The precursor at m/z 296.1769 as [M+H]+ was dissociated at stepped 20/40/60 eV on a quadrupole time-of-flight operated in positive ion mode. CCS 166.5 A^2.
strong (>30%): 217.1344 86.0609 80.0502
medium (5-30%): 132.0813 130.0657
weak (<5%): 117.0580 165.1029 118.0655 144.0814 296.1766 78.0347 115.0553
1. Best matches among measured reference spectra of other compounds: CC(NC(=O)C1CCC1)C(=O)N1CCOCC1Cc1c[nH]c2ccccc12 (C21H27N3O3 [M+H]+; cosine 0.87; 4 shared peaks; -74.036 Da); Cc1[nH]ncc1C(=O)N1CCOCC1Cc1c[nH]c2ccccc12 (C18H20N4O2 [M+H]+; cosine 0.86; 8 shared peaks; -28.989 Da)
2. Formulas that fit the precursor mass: C17H26ClNO (-2.3 ppm), C18H21N3O (+3.9 ppm), C13H27FNO3P (-5.5 ppm), C10H25N5O3S (+6.1 ppm); 14 CHNOPSFCl formulas within 10 ppm
3. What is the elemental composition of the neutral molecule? C18H21N3O
4. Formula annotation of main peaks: 217.1344 C13H17N2O+; 86.0609 C4H8NO+; 80.0502 C5H6N+
5. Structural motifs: tertiary amine; benzene ring; indole; morpholine
6. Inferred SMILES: c1ccc2c(CC3COCCN3Cc3cc[nH]c3)c[nH]c2c1
7. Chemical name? 3-({4-[(1H-pyrrol-3-yl)methyl]morpholin-3-yl}methyl)-1H-indole
